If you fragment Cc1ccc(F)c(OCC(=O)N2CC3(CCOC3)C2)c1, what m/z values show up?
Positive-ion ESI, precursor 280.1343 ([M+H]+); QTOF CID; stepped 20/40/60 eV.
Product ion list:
| m/z | rel. int. | ion |
|---|---|---|
| 280.1353 | 999 | C15H19FNO3+ |
| 155.0948 | 424 | C8H13NO2+ |
| 97.0651 | 148 | C6H9O+ |
| 139.0558 | 133 | C8H8FO+ |
| 109.0453 | 107 | C7H6F+ |
| 71.0363 | 86 | C3H5NO+ |
| 126.0917 | 77 | C7H12NO+ |
| 154.0866 | 54 | C8H12NO2+ |
| 91.0544 | 51 | C7H7+ |
| 114.0921 | 45 | C6H12NO+ |
| 96.0810 | 43 | C6H10N+ |
| 111.0606 | 43 | C7H8F+ |
| 83.0490 | 32 | C5H7O+ |
| 110.0602 | 31 | C6H8NO+ |
| 83.0290 | 30 | C5H4F+ |
| 67.0539 | 25 | C5H7+ |
| 167.0510 | 24 | C9H8FO2+ |
| 82.0648 | 24 | C5H8N+ |
| 140.0712 | 24 |  |
| 79.0539 | 23 | C6H7+ |
